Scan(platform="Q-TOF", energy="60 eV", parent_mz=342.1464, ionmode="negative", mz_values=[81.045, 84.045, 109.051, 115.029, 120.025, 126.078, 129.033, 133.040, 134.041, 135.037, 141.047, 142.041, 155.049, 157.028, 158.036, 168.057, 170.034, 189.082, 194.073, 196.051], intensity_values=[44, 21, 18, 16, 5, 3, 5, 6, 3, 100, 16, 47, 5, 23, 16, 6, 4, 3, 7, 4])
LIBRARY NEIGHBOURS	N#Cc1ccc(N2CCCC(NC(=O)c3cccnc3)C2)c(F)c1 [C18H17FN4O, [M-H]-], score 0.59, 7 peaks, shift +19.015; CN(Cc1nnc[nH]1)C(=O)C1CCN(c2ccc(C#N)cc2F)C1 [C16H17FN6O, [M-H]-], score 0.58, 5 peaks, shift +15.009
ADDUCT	[M-H]-
FORMULA	C16H18FN7O
SMILES	CC(C)(NC(=O)C1CCN(c2ccc(C#N)cc2F)C1)c1nnn[nH]1
